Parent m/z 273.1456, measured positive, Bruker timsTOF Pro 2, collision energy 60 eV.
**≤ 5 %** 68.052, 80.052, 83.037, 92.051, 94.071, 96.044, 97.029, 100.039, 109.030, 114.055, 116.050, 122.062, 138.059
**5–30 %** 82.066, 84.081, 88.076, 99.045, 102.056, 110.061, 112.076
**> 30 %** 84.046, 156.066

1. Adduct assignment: [M+H]+
2. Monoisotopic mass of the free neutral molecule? 272.1372
3. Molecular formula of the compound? C12H20N2O5
4. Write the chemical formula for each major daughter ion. 156.066 C7H10NO3+; 112.076 C6H10NO+; 110.061 C6H8NO+; 102.056 C4H8NO2+; 84.046 C4H6NO+
5. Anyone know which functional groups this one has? carboxylic acid; amide; lactam; methoxy
6. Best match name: 2-[1-(1-ethyl-5-oxopyrrolidin-3-yl)-N-(2-methoxyethyl)formamido]acetic acid
7. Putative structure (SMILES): CCN1CC(C(=O)N(CCOC)CC(=O)O)CC1=O
